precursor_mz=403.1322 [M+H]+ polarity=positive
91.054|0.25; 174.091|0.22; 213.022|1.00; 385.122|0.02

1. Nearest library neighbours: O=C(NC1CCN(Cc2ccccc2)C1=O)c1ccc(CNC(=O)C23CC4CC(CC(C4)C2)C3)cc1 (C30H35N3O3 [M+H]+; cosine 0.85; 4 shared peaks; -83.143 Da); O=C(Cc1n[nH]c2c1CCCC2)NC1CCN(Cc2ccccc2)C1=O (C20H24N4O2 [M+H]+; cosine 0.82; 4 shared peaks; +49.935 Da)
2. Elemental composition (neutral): C20H22N2O5S
3. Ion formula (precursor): C20H23N2O5S+
4. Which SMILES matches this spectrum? COc1ccc(S(C)(=O)=O)cc1C(=O)NC1CCN(Cc2ccccc2)C1=O
5. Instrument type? Orbitrap ID-X
6. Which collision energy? NCE 30%
